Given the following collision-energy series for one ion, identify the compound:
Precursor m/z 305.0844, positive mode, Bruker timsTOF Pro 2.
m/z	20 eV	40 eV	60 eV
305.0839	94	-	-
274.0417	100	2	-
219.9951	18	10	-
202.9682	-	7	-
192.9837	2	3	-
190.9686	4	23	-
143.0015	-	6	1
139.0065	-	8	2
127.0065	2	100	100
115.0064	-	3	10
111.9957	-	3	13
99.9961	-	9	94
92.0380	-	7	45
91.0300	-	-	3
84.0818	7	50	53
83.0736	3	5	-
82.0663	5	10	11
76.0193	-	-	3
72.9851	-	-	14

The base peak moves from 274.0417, C10H13ClN3O2S+, at the lowest energy to 127.0065, C5H4ClN2+, at the highest.
- What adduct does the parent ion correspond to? [M+H]+
- Exercise: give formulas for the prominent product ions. 274.0417 C10H13ClN3O2S+, 219.9951 C6H7ClN3O2S+, 190.9686 C5H4ClN2O2S+, 127.0065 C5H4ClN2+, 84.0818 C5H10N+, 82.0663 C5H8N+
- Write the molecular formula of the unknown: C11H17ClN4O2S
- Translate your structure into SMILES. c1nc(N)c(S(=O)(=O)N2CCCC(NC)C2)cc1Cl
